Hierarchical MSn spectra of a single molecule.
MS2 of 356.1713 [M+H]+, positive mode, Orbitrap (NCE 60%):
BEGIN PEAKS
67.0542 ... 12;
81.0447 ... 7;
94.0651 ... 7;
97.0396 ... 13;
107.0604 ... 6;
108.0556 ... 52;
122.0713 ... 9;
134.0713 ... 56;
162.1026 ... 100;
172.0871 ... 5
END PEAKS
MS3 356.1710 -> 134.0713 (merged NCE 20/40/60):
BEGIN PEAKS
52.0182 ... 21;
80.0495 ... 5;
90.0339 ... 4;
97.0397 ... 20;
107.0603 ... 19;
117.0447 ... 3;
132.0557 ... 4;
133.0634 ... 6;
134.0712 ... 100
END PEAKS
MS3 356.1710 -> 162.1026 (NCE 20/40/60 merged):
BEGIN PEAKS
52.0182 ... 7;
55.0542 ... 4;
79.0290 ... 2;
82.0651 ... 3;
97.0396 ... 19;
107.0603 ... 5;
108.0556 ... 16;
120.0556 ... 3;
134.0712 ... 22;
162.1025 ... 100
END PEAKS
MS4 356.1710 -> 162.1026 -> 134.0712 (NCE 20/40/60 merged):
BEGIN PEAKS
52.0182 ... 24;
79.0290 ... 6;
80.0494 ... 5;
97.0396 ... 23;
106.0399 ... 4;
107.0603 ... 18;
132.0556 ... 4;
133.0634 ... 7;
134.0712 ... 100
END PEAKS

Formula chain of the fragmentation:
C18H22N5O3+ -(C11H14N2O3)-> C7H8N3+
C18H22N5O3+ -(C9H10N2O3)-> C9H12N3+ -(C2H4)-> C7H8N3+
Elemental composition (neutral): C18H21N5O3. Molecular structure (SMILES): COC(=O)Nc1ccc(NC(=O)C2CCCN(c3cnccn3)C2)cc1.
